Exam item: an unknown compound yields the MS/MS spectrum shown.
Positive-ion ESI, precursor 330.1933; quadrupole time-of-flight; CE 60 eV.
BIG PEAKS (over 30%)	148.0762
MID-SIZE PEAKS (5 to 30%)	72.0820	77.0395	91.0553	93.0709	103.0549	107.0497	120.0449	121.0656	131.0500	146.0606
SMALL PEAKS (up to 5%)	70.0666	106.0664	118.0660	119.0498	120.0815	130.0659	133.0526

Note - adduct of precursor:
[M+H]+
State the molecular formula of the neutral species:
C17H23N5O2
Q: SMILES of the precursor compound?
CN(C)CCn1ccc(NC(=O)C2NCCOc3ccccc32)n1
What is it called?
N-{1-[2-(dimethylamino)ethyl]-1H-pyrazol-3-yl}-2,3,4,5-tetrahydro-1,4-benzoxazepine-5-carboxamide
